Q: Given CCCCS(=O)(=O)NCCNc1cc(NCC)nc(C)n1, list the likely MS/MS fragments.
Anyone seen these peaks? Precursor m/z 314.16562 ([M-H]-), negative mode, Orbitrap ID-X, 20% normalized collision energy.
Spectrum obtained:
mz = [314.16400, 194.13959, 136.04272, 151.09768]
intensity = [100, 39, 36, 15]
annotation = ["C13H24N5O2S-", "C9H16N5-", "C4H10NO2S-", "C7H11N4-"]
